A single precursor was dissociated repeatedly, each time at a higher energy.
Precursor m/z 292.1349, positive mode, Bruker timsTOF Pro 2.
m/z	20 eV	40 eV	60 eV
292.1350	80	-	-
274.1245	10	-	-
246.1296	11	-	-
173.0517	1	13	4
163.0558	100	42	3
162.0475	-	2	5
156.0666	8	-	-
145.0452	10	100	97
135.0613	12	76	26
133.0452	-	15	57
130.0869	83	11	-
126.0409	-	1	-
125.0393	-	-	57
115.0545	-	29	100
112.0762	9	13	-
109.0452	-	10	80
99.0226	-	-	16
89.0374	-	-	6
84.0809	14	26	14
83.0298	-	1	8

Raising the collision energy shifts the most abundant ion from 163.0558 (C10H8FO+) to 115.0545 (C9H7+).
Question: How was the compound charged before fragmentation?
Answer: [M+H]+
Question: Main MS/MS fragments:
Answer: 246.1296 C15H17FNO+, 163.0558 C10H8FO+, 145.0452 C10H6F+, 135.0613 C9H8F+, 133.0452 C9H6F+, 130.0869 C6H12NO2+, 115.0545 C9H7+, 112.0762 C6H10NO+
Question: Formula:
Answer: C16H18FNO3
Question: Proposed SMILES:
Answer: CC1(C(=O)O)CCN(C(=O)C2CC2c2cccc(F)c2)C1
